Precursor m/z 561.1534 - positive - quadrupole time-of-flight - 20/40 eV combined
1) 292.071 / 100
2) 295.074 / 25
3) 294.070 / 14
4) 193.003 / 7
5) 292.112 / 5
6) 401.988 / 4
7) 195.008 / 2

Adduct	[2M+Na]+
Formula	C13H16ClNO3
Groups	carboxylic acid; amide; benzene ring; aryl chloride
Smiles	CCC(C(=O)O)N(C)C(=O)c1ccc(C)cc1Cl
